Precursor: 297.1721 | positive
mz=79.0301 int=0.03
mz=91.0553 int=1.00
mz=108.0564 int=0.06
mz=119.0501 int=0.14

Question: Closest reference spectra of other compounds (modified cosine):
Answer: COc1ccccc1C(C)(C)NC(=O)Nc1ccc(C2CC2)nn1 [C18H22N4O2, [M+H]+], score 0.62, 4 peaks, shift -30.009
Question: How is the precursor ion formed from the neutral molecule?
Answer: [M+H]+
Question: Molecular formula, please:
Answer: C17H20N4O
Question: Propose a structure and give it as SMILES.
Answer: Cc1ccccc1C(=O)NC1CCN(c2cnccn2)CC1
Question: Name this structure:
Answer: 2-methyl-N-[1-(pyrazin-2-yl)piperidin-4-yl]benzamide
Question: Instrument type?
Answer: Bruker timsTOF Pro 2
Question: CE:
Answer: 60 eV
Question: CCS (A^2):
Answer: 170.5
